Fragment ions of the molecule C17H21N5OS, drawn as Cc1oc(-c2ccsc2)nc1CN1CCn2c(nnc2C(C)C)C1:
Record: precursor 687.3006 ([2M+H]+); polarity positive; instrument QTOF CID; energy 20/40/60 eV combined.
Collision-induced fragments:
(165.114,3) "C8H13N4+"
(166.122,5)
(167.130,21) "C8H15N4+"
(178.033,17) "C9H8NOS+"
(344.154,100) "C17H22N5OS+"
